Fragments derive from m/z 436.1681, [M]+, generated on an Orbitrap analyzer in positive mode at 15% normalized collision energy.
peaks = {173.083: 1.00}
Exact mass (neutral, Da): 436.1681
Ion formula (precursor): C22H24N6O2S+
Product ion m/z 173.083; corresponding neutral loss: C11H13N5OS
Q: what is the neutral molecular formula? C22H24N6O2S
Does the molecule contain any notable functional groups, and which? amide; methoxy; thioether; benzene ring; indole
Structure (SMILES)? c1cccc(CC)c1-n1nnnc1SCC(=O)NCCc1c[nH]c2cc(OC)ccc12
Name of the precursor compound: 2-[1-(2-ethylphenyl)tetrazol-5-yl]sulfanyl-N-[2-(6-methoxy-1H-indol-3-yl)ethyl]acetamide
